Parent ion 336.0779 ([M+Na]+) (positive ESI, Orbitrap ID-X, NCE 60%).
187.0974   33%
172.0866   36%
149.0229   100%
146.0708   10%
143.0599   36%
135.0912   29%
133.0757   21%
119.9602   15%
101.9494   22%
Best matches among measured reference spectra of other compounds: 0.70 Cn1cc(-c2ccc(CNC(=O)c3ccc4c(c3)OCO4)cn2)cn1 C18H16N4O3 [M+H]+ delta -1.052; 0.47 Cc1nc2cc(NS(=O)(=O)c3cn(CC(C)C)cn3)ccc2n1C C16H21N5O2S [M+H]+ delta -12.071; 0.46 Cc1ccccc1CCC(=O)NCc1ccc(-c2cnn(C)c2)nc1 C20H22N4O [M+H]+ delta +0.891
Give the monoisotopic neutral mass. 313.0885
What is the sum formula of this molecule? C16H15N3O2S
Write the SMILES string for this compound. CCN(C(=O)c1cnc2scc(C)n2c1=O)c1ccccc1
